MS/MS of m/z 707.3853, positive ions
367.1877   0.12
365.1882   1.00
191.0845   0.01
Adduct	[2M+Na]+
Neutral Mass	342.1977
Formula	C17H30N2O3S
Smiles	CC1(C)CCCC(CC(=O)N2CCC(S(=O)(=O)NC3CC3)C2)C1
Name	N-cyclopropyl-1-[2-(3,3-dimethylcyclohexyl)acetyl]pyrrolidine-3-sulfonamide
Instrument	Bruker timsTOF Pro 2
Collision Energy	60 eV
Ccs	262.9
